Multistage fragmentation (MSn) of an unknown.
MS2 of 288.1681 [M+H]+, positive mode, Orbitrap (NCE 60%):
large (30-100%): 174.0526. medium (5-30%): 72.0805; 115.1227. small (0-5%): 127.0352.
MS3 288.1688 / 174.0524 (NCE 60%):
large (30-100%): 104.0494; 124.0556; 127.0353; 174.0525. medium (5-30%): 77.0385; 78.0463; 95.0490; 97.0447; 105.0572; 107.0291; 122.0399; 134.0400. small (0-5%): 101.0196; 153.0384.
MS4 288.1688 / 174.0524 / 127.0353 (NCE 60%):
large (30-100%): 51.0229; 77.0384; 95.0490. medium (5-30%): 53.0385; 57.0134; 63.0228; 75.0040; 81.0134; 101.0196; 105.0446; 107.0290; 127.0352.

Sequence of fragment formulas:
C14H21F3N3+, minus C6H14N2 gives C8H7F3N+, minus CH2FN gives C7H5F2+
{"formula": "C14H20F3N3", "smiles": "C1CN(Cc2ccc(N)cc2C(F)(F)F)CCN1CC"}
